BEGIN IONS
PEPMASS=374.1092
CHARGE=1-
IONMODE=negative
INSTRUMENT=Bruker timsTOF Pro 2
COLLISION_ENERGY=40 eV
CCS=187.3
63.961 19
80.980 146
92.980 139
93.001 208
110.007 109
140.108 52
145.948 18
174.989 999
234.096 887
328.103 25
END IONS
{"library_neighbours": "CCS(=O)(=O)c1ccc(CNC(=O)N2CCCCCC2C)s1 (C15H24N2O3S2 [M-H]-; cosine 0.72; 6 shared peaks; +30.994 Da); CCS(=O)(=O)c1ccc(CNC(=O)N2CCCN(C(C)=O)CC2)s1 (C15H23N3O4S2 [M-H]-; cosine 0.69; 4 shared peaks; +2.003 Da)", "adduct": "[M+HCOO]-", "formula": "C15H23NO3S2", "precursor_ion": "C16H24NO5S2-", "smiles": "C1CCCCC1CC(=O)NCc1ccc(S(=O)(=O)CC)s1"}
